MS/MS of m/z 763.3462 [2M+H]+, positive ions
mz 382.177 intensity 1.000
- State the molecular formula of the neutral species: C21H23N3O4
- Which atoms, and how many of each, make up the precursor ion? C42H47N6O8+
- Key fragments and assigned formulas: 382.177 C21H24N3O4+
- Instrument: Bruker timsTOF Pro 2
- Collision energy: 20 eV
- Collision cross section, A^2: 264.6
